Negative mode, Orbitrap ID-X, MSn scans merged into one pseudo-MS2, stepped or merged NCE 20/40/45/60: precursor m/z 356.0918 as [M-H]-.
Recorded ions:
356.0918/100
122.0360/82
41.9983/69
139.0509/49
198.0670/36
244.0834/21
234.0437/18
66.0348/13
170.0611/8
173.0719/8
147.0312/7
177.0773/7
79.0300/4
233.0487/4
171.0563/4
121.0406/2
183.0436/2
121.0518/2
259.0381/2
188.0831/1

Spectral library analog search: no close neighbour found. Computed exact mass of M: 357.0993. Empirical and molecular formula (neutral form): C17H16ClN5O2. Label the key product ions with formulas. 244.0834 C11H10N5O2-; 234.0437 C11H9ClN3O-; 198.0670 C11H8N3O-; 122.0360 C5H4N3O-; 41.9983 CNO-. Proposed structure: Cc1cc(NC(=O)c2ccccc2Cl)n(-c2nc(=O)c(C)c(C)[nH]2)n1.
